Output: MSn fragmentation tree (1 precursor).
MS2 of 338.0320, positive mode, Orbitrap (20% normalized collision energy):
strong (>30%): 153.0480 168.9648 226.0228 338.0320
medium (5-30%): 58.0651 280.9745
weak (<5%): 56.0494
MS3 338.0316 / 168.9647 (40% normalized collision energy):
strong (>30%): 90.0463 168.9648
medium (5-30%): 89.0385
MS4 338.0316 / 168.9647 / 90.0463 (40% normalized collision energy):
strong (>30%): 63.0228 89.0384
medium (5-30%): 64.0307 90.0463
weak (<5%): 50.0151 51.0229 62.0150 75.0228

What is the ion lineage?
C14H17BrN3S+, minus C7H11N3S gives C7H6Br+, minus Br gives C7H6+
Ionized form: [M+H]+. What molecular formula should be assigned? C14H16BrN3S. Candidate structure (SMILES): Brc1ccc(CNCCCSc2ncccn2)cc1.
